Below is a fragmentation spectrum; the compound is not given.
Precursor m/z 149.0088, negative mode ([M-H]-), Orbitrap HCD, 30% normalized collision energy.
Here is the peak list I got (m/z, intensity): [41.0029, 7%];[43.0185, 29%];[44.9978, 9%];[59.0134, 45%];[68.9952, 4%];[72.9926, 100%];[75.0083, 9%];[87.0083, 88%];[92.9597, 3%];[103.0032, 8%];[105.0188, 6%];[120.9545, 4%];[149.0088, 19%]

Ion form [M-H]-; neutral M computed as 149.0088 + 1.0073 = 150.0161.
Only C4H6O6 fits within 5 ppm (-2.4 ppm, RDBE 2).
Candidate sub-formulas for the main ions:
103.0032 C3H3O4-, loss of formic acid (or H2O + CO) (CH2O2)
87.0083 C3H3O3-, loss of CH2O3
75.0083 C2H3O3-, loss of C2H2O3
72.9926 C2HO3-, loss of C2H4O3
59.0134 C2H3O2-, loss of C2H2O4; acetate or sugar cross-ring ion
44.9978 CHO2-, loss of C3H4O4
43.0185 C2H3O-, loss of C2H2O5
Identification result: Tartaric acid (C4H6O6) with SMILES O=C(O)C(O)C(O)C(=O)O.
NPClassifier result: Fatty acids / Fatty Acids and Conjugates / Hydroxy fatty acids
